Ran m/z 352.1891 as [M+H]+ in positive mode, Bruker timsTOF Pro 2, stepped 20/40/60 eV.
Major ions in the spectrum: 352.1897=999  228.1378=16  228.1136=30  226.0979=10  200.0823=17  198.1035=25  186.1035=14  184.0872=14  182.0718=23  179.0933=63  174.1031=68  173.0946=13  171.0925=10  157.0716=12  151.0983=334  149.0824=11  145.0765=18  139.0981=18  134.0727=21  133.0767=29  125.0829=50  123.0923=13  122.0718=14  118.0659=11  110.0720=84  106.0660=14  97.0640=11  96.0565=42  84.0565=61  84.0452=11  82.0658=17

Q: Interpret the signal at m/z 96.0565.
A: C4H6N3+
Q: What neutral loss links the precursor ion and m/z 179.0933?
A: C10H11N3
Q: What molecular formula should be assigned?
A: C18H21N7O
Q: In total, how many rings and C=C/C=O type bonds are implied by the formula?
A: 12
Q: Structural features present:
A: amide, tertiary amine, benzene ring, pyrazole
Q: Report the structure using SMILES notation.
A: Cc1nnc2n1CC(C(=O)Nc1cn(C)nc1-c1ccccc1)N(C)C2
